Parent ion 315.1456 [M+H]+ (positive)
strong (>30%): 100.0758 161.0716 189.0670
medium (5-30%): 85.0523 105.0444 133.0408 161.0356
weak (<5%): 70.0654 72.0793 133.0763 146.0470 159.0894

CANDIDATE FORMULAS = C15H26Cl2F2 (+1.1 ppm), C16H18N4O3 (+1.4 ppm), C13H25ClF2N2S (-3.8 ppm); 41 CHNOPSFCl formulas within 10 ppm
FORMULA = C16H18N4O3
SMILES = c1(=O)[nH]c2ccc(C(=O)N3CC(=O)N(C)C4CC43)cc2n1CC
INSTRUMENT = Bruker timsTOF Pro 2
COLLISION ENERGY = 40 eV
CCS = 174.1
